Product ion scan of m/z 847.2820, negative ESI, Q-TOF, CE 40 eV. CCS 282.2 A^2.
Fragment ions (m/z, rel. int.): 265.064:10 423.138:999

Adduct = [2M-H]-
Neutral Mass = 424.1457
Formula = C23H24N2O4S
Rdbe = 13
